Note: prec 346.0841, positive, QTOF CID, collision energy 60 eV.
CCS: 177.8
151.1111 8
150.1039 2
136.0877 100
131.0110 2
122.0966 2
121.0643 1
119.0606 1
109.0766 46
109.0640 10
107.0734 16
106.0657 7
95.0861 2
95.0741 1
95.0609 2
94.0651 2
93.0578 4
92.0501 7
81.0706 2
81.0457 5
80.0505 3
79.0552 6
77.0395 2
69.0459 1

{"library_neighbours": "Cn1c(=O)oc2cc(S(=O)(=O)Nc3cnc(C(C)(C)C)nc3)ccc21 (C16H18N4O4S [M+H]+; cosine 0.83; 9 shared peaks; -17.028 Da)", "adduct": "[M+H]+", "formula": "C14H14F3N3O2S", "smiles": "CC(C)(C)c1ccc(NS(=O)(=O)c2cc(F)c(F)c(F)c2)nn1"}
